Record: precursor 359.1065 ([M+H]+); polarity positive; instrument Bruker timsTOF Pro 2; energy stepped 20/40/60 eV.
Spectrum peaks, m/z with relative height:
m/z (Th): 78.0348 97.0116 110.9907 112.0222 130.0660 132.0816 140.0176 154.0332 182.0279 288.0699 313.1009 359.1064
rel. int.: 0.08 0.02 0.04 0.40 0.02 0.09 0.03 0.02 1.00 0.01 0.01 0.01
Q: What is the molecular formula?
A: C18H18N2O4S
Q: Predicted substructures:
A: carboxylic acid; amide; benzene ring; thiophene
Q: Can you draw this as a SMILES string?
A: CC(=O)NCc1ccc(C(=O)N2Cc3ccccc3CC2C(=O)O)s1
Q: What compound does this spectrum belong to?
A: 2-[5-(acetamidomethyl)thiophene-2-carbonyl]-1,2,3,4-tetrahydroisoquinoline-3-carboxylic acid
